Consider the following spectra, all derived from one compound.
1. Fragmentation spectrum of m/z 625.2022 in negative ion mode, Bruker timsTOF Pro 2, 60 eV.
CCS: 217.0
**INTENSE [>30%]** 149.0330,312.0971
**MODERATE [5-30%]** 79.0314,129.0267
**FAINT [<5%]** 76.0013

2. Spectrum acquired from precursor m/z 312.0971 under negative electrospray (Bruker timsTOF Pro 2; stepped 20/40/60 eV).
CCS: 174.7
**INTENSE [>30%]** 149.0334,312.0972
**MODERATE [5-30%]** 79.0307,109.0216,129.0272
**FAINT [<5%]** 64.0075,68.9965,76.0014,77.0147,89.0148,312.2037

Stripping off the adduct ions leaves 313.1047 from 625.2022 as [2M-H]-; 313.1044 from 312.0971 as [M-H]-.
MolecularFormula: C14H14F3N3O2. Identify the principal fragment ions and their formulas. from the [M-H]- precursor, 149.0334 C5H4F3N2-; 129.0272 C5H3F2N2-; 79.0307 C4H3N2-. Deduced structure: c1cc(CNC(=O)c2[nH]nc(C(F)(F)F)c2C)ccc1CO.
